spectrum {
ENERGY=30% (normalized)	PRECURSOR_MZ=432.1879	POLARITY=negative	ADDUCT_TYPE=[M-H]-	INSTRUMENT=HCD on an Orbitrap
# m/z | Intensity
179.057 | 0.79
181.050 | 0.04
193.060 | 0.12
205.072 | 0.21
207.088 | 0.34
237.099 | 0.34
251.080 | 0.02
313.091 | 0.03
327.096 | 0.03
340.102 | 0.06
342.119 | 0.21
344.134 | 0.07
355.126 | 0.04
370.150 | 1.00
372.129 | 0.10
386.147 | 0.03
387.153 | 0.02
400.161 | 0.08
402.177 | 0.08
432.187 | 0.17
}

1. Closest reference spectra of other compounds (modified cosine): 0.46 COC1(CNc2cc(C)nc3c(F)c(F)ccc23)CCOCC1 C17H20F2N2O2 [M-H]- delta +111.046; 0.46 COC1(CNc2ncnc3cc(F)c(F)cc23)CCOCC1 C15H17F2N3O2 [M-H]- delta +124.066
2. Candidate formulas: C21H25F6N3 (-0.2 ppm), C20H27N5O6 (-2.2 ppm), C20H33ClFN3O2S (-3.3 ppm); 67 CHNOPSFCl formulas within 5 ppm
3. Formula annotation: C20H27N5O6
4. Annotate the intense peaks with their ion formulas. 372.129 C17H18N5O5-; 370.150 C18H20N5O4-; 342.119 C16H16N5O4-; 237.099 C10H13N4O3-; 207.088 C9H11N4O2-; 205.072 C9H9N4O2-; 193.060 C7H7N5O2-; 179.057 C7H7N4O2-
5. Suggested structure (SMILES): COCCn1c(NC(CO)c2ccc(OC)c(OC)c2)nc2c1c(=O)n(C)c(=O)n2C
6. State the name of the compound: Sdz mks 492
